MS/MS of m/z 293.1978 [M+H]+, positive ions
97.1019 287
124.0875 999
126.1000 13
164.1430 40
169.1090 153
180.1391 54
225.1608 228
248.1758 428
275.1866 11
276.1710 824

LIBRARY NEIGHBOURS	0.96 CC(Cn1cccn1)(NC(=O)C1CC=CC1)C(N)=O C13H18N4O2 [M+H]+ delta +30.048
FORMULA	C15H24N4O2
SMILES	C1CCCC(C(=O)NC(C)(Cn2cccn2)C(N)=O)CC1
INSTRUMENT	Bruker timsTOF Pro 2
COLLISION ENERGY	20 eV
CCS	169.3
